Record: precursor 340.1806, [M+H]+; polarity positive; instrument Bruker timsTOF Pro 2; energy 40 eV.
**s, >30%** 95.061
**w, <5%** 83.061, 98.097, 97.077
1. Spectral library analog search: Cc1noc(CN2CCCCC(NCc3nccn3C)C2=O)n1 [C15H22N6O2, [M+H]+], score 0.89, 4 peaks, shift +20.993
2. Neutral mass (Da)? 339.1729
3. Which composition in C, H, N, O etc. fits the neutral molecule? C15H25N5O2S
4. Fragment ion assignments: 95.061 C5H7N2+
5. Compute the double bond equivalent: 6
6. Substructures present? tertiary amine; sulfonamide; piperidine; piperazine; pyrrolidine; pyrazole
7. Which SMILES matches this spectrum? Cn1nccc1CN1CCN(S(=O)(=O)N2CC3CCC2C3)CC1
